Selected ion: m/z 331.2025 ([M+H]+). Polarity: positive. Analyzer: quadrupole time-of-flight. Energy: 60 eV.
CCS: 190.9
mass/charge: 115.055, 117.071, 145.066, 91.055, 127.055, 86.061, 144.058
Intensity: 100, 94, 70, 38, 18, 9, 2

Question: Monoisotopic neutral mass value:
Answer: 330.1943
Question: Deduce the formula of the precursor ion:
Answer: C19H27N2O3+
Question: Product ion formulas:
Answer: 145.066 C10H9O+; 127.055 C10H7+; 117.071 C9H9+; 115.055 C9H7+; 91.055 C7H7+; 86.061 C4H8NO+
Question: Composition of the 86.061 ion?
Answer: C4H8NO+
Question: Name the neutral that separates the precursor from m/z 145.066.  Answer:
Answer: C9H18N2O2
Question: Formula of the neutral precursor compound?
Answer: C19H26N2O3
Question: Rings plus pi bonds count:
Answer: 8
Question: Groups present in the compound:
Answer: amide, benzene ring, furan
Question: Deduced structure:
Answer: CC(NC(=O)CCCNC(=O)C(C)(C)C)c1cc2ccccc2o1
